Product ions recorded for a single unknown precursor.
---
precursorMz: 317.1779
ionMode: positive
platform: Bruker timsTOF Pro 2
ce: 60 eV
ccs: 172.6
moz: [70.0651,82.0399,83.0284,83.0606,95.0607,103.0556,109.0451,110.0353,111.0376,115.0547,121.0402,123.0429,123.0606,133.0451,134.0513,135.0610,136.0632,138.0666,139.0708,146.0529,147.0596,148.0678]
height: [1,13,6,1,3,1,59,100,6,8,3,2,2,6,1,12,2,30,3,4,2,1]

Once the [M+H]+ adduct is accounted for, M = 317.1779 - 1.0073 = 316.1706 Da.
10 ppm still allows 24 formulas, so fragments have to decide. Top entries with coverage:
C14H22F2N4O2 -1.5 ppm, 87%
C17H21FN4O +2.2 ppm, 93%
C12H24N6O2S +7.8 ppm, 59%
C14H25FN4OS -8.5 ppm, 88%
Most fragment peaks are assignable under C17H21FN4O, so it is kept (+2.2 ppm, RDBE 9).
Sub-formulas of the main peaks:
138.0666 C6H8N3O+, loss of C11H14FN
135.0610 C9H8F+, loss of C8H14N4O
133.0451 C9H6F+, loss of C8H16N4O
115.0547 C9H7+, loss of C8H15FN4O
110.0353 C4H4N3O+, loss of C13H18FN
109.0451 C7H6F+, loss of C10H16N4O; fluorobenzyl
82.0399 C3H4N3+, loss of C14H18FNO
On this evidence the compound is N-(1-ethyl-1H-pyrazol-4-yl)-2-[(4-fluorophenyl)methyl]pyrrolidine-1-carboxamide (C17H21FN4O), SMILES C1CCN(C(=O)Nc2cnn(CC)c2)C1Cc1ccc(F)cc1.
